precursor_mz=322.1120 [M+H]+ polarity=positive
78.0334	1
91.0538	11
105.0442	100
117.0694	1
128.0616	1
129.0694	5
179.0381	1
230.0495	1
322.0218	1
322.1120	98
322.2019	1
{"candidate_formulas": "C17H15N5S (-0.3 ppm), C18H21Cl2N (-1.2 ppm), C16H19NO4S (+3.9 ppm); 24 CHNOPSFCl formulas within 5 ppm", "formula": "C17H15N5S", "precursor_ion": "C17H16N5S+", "fragments": "91.0538 C7H7+", "diagnostic_ions": "91.0538 = benzyl/tropylium", "smiles": "c1ccc(CCCc2nn3c(-c4cccnc4)nnc3s2)cc1", "instrument": "Orbitrap ID-X", "collision_energy": "NCE 20/60 merged"}
